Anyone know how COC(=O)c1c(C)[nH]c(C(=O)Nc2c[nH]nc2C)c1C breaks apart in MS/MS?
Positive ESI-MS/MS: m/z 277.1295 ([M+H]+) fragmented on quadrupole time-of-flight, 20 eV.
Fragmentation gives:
Tall [>30%]	277.1299 245.1039 180.0662 98.0716
Medium [5-30%]	154.0867 148.0398 124.0511 122.0606 81.0451
